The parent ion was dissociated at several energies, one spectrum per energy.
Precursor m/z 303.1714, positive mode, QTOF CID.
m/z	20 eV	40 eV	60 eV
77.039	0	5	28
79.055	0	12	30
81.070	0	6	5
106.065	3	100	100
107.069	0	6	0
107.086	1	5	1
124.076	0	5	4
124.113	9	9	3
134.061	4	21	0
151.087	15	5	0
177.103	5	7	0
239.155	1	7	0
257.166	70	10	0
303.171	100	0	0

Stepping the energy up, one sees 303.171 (C17H23N2O3+) lose its lead to 106.065 (C7H8N+).
Precursor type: [M+H]+
Composition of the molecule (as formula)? C17H22N2O3
What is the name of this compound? 1-(4-ethylpyridine-2-carbonyl)-octahydro-1H-indole-2-carboxylic acid
Which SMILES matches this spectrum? CCc1ccnc(C(=O)N2C(C(=O)O)CC3CCCCC32)c1
